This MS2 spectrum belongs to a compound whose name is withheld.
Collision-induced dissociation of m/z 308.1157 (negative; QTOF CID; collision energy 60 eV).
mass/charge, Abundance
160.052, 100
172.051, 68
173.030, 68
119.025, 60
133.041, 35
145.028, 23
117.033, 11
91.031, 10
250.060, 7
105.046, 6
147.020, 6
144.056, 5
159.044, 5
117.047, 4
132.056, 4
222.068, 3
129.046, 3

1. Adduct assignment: [M-H]-
2. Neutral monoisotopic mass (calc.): 309.1226
3. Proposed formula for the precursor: C16H14N5O2-
4. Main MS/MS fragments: 172.051 C9H6N3O-, 160.052 C8H6N3O-, 144.056 C8H6N3-
5. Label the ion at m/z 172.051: C9H6N3O-
6. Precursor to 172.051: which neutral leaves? C7H8N2O
7. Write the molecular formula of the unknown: C16H15N5O2
8. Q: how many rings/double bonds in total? 12
9. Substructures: amide, methoxy, benzene ring
10. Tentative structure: COc1ccc(NC(=O)c2ccccc2)cc1-n1nnnc1C
